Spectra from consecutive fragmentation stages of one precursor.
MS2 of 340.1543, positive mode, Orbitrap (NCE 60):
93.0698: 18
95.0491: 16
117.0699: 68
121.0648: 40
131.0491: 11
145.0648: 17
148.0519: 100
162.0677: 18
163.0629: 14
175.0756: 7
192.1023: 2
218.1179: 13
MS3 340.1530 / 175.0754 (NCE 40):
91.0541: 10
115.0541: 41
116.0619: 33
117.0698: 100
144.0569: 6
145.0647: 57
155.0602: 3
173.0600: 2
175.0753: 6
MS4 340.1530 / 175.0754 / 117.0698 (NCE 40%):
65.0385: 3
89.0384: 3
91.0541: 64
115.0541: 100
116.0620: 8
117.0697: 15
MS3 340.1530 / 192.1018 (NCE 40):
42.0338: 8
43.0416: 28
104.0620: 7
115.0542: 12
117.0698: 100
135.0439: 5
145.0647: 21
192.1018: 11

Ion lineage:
C20H22NO4+, minus C9H11NO2 gives C11H11O2+, minus C2H2O2 gives C9H9+
C20H22NO4+, minus C9H8O2 gives C11H14NO2+
1. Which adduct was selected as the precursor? [M+H]+
2. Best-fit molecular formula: C20H21NO4
3. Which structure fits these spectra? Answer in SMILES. CC(Oc1ccccc1)C(=O)N1CCC(c2ccc3c(c2)OCO3)C1
